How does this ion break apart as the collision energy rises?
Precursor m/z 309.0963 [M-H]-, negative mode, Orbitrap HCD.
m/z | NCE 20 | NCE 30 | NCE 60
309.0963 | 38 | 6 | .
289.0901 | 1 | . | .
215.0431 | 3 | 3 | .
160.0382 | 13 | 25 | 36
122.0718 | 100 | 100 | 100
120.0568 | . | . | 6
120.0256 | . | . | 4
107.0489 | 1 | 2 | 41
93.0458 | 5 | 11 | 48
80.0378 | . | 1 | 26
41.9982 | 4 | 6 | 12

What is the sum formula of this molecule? C14H13F3N4O. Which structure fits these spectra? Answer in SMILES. O=C(Nc1ccccc1C(F)(F)F)N1CCc2nc[nH]c2C1. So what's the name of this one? N-[2-(TRIFLUOROMETHYL)PHENYL]-1H,4H,5H,6H,7H-IMIDAZO[4,5-C]PYRIDINE-5-CARBOXAMIDE.
